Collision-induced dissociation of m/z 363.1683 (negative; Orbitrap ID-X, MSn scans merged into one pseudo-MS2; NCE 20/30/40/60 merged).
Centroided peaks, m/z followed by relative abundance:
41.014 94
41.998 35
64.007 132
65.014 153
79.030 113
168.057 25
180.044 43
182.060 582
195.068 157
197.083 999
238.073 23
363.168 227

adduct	[M-H]-
fragments	197.083 C11H9N4-, 195.068 C11H7N4-, 182.060 C10H6N4-, 180.044 C10H4N4-, 65.014 C3HN2-, 64.007 C3N2-, 41.998 CNO-
diagnostic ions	41.998 = cyanate
formula	C18H20N8O
rdbe	13
smiles	Cc1c(C(=O)Nc2[nH]nc3c2c(-c2ccccc2)nn3C)nnn1C(C)C
